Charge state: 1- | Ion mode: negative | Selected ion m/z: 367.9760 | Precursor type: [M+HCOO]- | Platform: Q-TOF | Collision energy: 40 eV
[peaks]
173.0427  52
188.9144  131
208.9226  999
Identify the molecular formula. C11H9BrF3NO2. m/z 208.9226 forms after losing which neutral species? C6H9NO4. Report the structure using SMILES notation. O=C(NC1CCOC1)c1c(F)cc(Br)c(F)c1F.
